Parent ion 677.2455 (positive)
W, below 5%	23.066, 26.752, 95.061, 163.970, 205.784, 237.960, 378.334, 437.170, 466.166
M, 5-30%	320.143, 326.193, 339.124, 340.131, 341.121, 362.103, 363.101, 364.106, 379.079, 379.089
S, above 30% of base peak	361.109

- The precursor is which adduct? [2M+H]+
- Provide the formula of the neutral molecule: C20H19ClN2O
- Calculated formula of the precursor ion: C40H39Cl2N4O2+
- What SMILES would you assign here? [nH]1cc(CC(=O)NCC2(c3cccc(Cl)c3)CC2)c2ccccc12
- Which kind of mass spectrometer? Bruker timsTOF Pro 2
- Collision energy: 20 eV
- CCS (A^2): 249.4
